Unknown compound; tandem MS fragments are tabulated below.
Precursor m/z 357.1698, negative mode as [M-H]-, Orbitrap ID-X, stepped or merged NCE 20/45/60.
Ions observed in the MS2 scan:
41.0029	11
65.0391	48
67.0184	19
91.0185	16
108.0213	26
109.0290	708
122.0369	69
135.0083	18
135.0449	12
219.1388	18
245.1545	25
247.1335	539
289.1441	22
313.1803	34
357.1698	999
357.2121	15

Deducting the [M-H]- adduct from the precursor gives 357.1698 + 1.0073 = 358.1771 Da.
Only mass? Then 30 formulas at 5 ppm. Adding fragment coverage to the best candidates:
C15H27N4O4P +0.2 ppm, 100%
C16H27ClN4O3 -0.3 ppm, 100%
C19H28F2O2S -2.0 ppm, 100%
C21H26O5 -2.6 ppm, 100%
C14H26N6O3S -4.6 ppm, 100%
Parsimony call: C21H26O5 (-2.6 ppm, RDBE 9) beats C15H27N4O4P, which covers the fragments equally but needs more heteroatom kinds.
Annotated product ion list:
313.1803 C20H25O3-, loss of CO2
247.1335 C15H19O3-, loss of C6H6O2
122.0369 C7H6O2-, loss of C14H19O3
109.0290 C6H5O2-, loss of C15H20O3
65.0391 C5H5-, loss of C16H20O5
Fragments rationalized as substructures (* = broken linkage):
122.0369 *Cc1ccc(O)c(O)c1
Name: Malabaricone C; Formula: C21H26O5; SMILES: C(CCCCCCCC(=O)c1c(O)cccc1O)c1ccc(O)c(O)c1
